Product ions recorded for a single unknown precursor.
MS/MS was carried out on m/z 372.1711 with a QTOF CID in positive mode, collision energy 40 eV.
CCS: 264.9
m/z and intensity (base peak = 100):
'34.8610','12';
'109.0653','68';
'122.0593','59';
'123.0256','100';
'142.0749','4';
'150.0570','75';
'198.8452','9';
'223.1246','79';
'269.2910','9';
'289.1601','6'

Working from [M+H]+: M = 372.1711 - 1.0073 = 371.1638 Da.
We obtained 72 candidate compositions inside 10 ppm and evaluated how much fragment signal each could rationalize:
C10H20F3N9O3 -0.8 ppm, 93%
C14H23FN7O2P +0.9 ppm, 93%
C20H22FN3O3 -1.9 ppm, 93%
C13H19F2N9O2 +2.3 ppm, 93%
C17H23F2N3O4 -5.0 ppm, 93%
Explained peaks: C20H22FN3O3 ties C10H20F3N9O3. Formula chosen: C20H22FN3O3 (-1.9 ppm, RDBE 11).
Fragment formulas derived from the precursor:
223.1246 C12H16FN2O+, loss of C8H7NO2
123.0256 C7H4FO+, loss of C13H19N3O2
122.0593 C7H8NO+, loss of C13H15FN2O2
Record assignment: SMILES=CCc1c[nH]c(=O)c(C(=O)N2CCCN(C(=O)c3ccccc3F)CC2)c1; formula=C20H22FN3O3
